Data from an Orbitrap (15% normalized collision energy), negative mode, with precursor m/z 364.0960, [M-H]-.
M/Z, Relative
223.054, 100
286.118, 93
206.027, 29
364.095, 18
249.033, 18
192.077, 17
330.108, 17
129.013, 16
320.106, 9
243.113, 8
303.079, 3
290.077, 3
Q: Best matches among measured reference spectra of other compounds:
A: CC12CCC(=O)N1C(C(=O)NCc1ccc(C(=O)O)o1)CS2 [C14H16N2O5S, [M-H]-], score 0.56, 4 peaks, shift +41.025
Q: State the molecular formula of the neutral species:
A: C16H19N3O5S
Q: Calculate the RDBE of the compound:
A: 9
Q: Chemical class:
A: Lactams / Beta lactams
Q: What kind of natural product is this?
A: Amino acids and Peptides > β-lactams > Penicillins
Q: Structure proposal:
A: CC1(C)SC2C(NC(=O)C(N)c3ccc(O)cc3)C(=O)N2C1C(=O)O
Q: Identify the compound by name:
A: amoxicillin
Q: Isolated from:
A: Podophyllum peltatum, Arundo donax
